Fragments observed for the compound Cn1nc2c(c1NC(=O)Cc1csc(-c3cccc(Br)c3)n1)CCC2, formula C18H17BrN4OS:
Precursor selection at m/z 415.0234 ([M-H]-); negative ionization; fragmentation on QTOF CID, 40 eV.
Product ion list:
mz:78.9183 ab:100
mz:92.0480 ab:2
mz:121.0644 ab:8
mz:136.0881 ab:10
mz:187.0871 ab:3
mz:277.9281 ab:3
CCS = 202.7
